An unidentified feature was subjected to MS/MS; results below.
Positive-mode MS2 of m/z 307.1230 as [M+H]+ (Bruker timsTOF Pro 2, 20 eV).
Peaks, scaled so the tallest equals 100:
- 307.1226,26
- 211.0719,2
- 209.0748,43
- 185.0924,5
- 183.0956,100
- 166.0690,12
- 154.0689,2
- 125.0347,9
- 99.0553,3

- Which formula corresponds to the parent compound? C14H18N4O2S
- What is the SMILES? Cc1cc(NC(=O)NCC2CCCc3sc(C)nc32)no1
